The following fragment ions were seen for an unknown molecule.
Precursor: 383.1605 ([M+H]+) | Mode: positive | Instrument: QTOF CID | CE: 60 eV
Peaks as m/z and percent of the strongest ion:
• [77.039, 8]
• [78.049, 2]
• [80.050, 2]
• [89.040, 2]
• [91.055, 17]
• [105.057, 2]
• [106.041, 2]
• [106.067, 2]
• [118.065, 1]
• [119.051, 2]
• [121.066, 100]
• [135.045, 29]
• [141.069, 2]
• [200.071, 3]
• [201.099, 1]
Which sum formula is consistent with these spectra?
C21H22N2O5
Molecular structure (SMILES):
COc1ccc(CN2CC(C(=O)NCc3cccc(C(=O)O)c3)CC2=O)cc1
